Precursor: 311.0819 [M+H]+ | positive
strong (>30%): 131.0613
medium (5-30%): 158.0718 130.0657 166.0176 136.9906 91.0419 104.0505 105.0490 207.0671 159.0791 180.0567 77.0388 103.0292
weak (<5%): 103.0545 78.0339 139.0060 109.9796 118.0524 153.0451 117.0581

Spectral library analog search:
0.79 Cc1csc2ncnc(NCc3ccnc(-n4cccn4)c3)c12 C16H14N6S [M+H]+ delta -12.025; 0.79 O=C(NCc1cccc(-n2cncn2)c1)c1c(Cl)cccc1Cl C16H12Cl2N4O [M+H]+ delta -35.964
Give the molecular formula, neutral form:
C15H11ClN6
What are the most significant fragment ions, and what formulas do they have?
207.0671 C12H7N4+; 166.0176 C7H5ClN3+; 159.0791 C9H9N3+; 158.0718 C9H8N3+; 136.9906 C6H2ClN2+; 103.0292 C6H3N2+; 91.0419 C6H5N+; 77.0388 C6H5+
Write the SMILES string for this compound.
N#Cc1cnc(NCc2ccc(-n3cccn3)nc2)c(Cl)c1
Which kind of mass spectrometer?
Bruker timsTOF Pro 2
Which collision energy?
60 eV
